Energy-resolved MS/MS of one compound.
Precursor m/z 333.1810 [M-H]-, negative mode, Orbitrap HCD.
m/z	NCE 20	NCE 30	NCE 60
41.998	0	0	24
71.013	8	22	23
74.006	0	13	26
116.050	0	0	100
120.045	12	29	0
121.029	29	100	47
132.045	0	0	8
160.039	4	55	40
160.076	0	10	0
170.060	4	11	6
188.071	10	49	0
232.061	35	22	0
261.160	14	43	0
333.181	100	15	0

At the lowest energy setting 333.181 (C18H25N2O4-) is the base peak; at the highest, 116.050 (C8H6N-) is.
Question: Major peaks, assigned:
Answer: 261.160 C15H21N2O2-; 232.061 C12H10NO4-; 188.071 C11H10NO2-; 170.060 C11H8NO-; 160.039 C9H6NO2-; 120.045 C7H6NO-; 116.050 C8H6N-; 71.013 C3H3O2-
Question: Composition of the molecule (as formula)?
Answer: C18H26N2O4
Question: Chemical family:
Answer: Organic acids and derivatives > Carboxylic acids and derivatives > Amino acids, peptides, and analogues
Question: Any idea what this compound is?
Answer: proglumide
Question: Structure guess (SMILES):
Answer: CCCN(CCC)C(=O)C(CCC(=O)O)NC(=O)c1ccccc1
